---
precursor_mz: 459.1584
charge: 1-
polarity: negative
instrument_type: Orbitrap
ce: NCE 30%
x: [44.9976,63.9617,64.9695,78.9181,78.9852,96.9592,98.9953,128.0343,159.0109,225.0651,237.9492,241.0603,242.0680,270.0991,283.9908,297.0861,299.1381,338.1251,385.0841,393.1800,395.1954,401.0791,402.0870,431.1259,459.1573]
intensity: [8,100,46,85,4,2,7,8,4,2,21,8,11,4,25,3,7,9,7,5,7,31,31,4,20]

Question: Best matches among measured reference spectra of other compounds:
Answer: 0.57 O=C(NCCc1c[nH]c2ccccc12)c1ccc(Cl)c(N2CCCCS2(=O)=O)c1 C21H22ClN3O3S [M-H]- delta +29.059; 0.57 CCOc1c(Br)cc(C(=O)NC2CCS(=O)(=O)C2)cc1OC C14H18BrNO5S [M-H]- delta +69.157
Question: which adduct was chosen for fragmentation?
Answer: [M-H]-
Question: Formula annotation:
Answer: C23H28N2O6S
Question: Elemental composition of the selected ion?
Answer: C23H27N2O6S-
Question: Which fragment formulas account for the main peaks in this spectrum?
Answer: 395.1954 C23H27N2O4-, 393.1800 C23H25N2O4-, 299.1381 C17H19N2O3-, 64.9695 HO2S-, 63.9617 O2S-
Question: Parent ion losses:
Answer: O2S (sulfur dioxide) to 395.1954
Question: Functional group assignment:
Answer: amide, sulfone, benzene ring
Question: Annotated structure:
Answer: CCOc1cc(NC(=O)c2ccccc2)c(OCC)cc1NC(=O)CC1CCS(=O)(=O)C1
